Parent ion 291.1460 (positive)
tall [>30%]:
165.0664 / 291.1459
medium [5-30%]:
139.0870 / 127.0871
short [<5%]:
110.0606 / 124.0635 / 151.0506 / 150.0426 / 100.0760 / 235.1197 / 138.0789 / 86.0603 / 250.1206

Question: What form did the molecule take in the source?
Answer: [M+H]+
Question: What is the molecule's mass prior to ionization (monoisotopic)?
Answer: 290.1379
Question: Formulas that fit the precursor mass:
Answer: C12H23N2O4P (-2.8 ppm), C14H18N4O3 (+2.9 ppm), C11H22ClF3N2O (+5.0 ppm), C9H19ClN8O (+5.8 ppm), C8H19N8O2P (+6.4 ppm); 19 CHNOPSFCl formulas within 10 ppm
Question: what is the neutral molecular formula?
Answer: C14H18N4O3
Question: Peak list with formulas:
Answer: 165.0664 C8H9N2O2+, 139.0870 C7H11N2O+, 127.0871 C6H11N2O+, 124.0635 C6H8N2O+, 110.0606 C6H8NO+
Question: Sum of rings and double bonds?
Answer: 8
Question: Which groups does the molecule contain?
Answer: methoxy; urea; pyridine
Question: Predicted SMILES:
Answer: CCc1onc(C)c1NC(=O)Nc1cc(C)cnc1OC
Question: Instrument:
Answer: Bruker timsTOF Pro 2
Question: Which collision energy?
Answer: 20 eV
Question: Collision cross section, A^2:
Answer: 171.2
